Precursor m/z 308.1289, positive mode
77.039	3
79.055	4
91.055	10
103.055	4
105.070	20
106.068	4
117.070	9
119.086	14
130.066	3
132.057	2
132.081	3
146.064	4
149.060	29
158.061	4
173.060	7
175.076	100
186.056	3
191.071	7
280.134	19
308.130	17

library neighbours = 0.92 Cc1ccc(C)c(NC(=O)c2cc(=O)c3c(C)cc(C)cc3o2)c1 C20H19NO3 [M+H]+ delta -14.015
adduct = [M+H]+
formula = C19H17NO3
fragments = 280.134 C18H18NO2+, 175.076 C11H11O2+, 173.060 C11H9O2+, 158.061 C10H8NO+, 117.070 C9H9+, 91.055 C7H7+, 79.055 C6H7+, 77.039 C6H5+
neutral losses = CO (carbon monoxide) to 280.134
groups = amide; benzene ring
smiles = Cc1cccc(NC(=O)c2cc(=O)c3c(C)cc(C)cc3o2)c1
name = 5,7-dimethyl-N-(3-methylphenyl)-4-oxo-4H-chromene-2-carboxamide
instrument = Bruker timsTOF Pro 2
collision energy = 40 eV
ccs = 272.4
